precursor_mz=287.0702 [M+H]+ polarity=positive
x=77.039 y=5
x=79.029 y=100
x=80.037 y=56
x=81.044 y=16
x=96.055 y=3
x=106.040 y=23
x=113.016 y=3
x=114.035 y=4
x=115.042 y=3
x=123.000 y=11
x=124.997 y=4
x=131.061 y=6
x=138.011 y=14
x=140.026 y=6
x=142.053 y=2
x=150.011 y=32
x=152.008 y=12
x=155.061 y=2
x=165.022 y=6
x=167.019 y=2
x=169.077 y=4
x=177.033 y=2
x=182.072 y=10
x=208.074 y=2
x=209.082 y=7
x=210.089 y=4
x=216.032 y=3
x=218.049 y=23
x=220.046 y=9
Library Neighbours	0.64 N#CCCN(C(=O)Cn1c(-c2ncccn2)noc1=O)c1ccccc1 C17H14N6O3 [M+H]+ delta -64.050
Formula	C14H11ClN4O
Fragments	209.082 C12H9N4+, 77.039 C6H5+
Diagnostic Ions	77.039 = phenyl
Groups	amide; benzene ring; imidazole; pyrimidine; aryl chloride
Smiles	CC(=O)Nc1c(-c2ccc(Cl)cc2)nc2ncccn12
Instrument	Bruker timsTOF Pro 2
Collision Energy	60 eV
Ccs	163.7
